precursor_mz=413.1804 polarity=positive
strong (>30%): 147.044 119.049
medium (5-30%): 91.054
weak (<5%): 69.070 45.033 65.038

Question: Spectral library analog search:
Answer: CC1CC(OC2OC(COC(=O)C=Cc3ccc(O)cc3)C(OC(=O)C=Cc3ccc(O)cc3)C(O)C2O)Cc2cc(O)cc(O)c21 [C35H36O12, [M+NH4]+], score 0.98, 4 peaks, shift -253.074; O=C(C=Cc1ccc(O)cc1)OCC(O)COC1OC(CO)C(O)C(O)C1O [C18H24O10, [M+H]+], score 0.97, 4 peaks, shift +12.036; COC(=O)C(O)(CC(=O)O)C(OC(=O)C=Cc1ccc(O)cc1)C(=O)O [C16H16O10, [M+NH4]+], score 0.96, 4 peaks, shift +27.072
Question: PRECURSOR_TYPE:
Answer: [M+H]+
Question: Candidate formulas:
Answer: C20H28O9 (-0.5 ppm), C14H27ClF2N8S (-1.2 ppm), C17H25F5N4S (+2.7 ppm), C17H29FO10 (-3.3 ppm), C17H28N6O2S2 (+3.9 ppm); 70 CHNOPSFCl formulas within 5 ppm
Question: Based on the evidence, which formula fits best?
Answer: C20H28O9
Question: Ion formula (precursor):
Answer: C20H29O9+
Question: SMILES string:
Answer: CC(CC(C)OC(=O)C=Cc1ccc(O)cc1)OC1OC(CO)C(O)C(O)C1O
Question: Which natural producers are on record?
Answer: Vaccinium myrtillus
Question: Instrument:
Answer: Orbitrap ID-X
Question: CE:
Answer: NCE 60
